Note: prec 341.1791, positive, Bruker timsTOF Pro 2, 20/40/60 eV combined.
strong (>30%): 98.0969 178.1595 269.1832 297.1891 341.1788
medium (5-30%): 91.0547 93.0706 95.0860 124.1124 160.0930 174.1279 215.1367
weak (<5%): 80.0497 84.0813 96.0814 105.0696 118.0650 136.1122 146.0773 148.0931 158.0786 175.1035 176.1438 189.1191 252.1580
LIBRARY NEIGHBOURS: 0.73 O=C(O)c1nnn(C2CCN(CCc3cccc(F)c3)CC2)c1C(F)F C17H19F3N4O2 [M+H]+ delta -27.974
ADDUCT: [M+H]+
NEUTRAL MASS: 340.1711
CANDIDATE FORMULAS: C19H24N4S (-1.0 ppm), C16H22F2N4O2 (+2.2 ppm), C10H24N6O7 (+3.5 ppm), C17H31Cl2FO (-5.2 ppm), C19H29FS2 (+6.9 ppm); 42 CHNOPSFCl formulas within 10 ppm
FORMULA: C16H22F2N4O2
DIAGNOSTIC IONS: 84.0813 = tetrahydropyridinium (piperidine type)
SMILES: O=C(O)c1nnn(C2CCN(CC3CC=CCC3)CC2)c1C(F)F
